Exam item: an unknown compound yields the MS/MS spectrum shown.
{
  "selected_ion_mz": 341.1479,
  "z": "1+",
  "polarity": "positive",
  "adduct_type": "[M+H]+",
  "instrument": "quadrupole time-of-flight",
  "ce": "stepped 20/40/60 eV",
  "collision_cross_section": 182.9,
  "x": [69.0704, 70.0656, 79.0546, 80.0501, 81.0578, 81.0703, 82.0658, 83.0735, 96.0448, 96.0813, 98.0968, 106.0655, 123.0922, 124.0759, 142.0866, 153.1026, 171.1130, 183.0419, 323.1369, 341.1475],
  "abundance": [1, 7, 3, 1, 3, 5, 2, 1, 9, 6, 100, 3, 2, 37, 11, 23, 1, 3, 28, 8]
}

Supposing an [M+H]+ ion, M works out to 341.1479 - 1.0073 = 340.1406 Da.
61 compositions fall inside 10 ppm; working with C17H19F3N2O2 (+2.2 ppm; RDBE 8).
Assigned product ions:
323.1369 C17H18F3N2O+, loss of water (H2O)
153.1026 C8H13N2O+, loss of C9H7F3O
142.0866 C7H12NO2+, loss of C10H8F3N
124.0759 C7H10NO+, loss of C10H10F3NO
98.0968 C6H12N+, loss of C11H8F3NO2
96.0448 C5H6NO+, loss of C12H14F3NO
70.0656 C4H8N+, loss of C13H12F3NO2
Each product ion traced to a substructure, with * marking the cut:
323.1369 *C1(C)CCCN(C(=O)NCC#Cc2cccc(C(F)(F)F)c2)C1
153.1026 *CNC(=O)N1CCCC(*)(C)C1
142.0866 *C(=O)N1CCCC(C)(O)C1
124.0759 *C(=O)N1CCCC(*)(C)C1
The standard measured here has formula C17H19F3N2O2 and structure C(C#Cc1cccc(C(F)(F)F)c1)NC(=O)N1CCCC(C)(O)C1.
